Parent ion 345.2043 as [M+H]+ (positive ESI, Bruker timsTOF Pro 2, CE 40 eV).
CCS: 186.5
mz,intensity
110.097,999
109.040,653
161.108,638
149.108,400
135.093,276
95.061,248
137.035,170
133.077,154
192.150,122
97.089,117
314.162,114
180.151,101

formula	C17H24N6O2
smiles	COc1cncc(C(=O)NCC2CCCN(C)C2c2ccnn2C)n1
name	6-methoxy-N-{[(2R,3S)-1-methyl-2-(1-methyl-1H-pyrazol-5-yl)piperidin-3-yl]methyl}pyrazine-2-carboxamide
